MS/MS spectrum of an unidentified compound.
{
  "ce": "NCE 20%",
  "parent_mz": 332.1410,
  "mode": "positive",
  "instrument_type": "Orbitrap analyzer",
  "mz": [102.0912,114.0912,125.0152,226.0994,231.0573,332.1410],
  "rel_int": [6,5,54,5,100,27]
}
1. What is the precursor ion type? [M+H]+
2. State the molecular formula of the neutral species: C19H22ClNO2
3. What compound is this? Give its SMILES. Clc1ccc(COc2ccccc2CNCC2CCCO2)cc1
